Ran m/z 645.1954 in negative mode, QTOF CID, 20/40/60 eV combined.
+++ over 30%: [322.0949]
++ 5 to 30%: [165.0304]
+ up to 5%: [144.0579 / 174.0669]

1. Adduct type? [2M-H]-
2. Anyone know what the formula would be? C16H13N5O3
3. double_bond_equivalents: 13
4. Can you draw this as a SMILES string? O=C(NCc1nc(-c2ccccc2)n[nH]1)c1cccc([N+](=O)[O-])c1
